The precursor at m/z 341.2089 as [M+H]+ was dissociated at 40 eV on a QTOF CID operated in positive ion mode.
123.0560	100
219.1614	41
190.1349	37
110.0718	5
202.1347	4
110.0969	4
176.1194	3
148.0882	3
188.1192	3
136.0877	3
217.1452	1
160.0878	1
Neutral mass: 340.2012
Formula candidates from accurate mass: C18H24N6O (+1.4 ppm), C17H28N2O5 (+5.3 ppm), C12H26F2N6O3 (-5.4 ppm); 35 CHNOPSFCl formulas within 10 ppm
State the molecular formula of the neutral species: C18H24N6O
Major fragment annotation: 219.1614 C12H19N4+; 202.1347 C12H16N3+; 190.1349 C11H16N3+; 123.0560 C6H7N2O+; 110.0718 C5H8N3+
Mass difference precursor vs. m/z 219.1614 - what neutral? C6H6N2O
What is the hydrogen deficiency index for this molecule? 10
Structural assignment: Cc1[nH]nc(C(=O)N2CC(c3nc(C4CC4)n[nH]3)C(C3CC3)C2)c1C
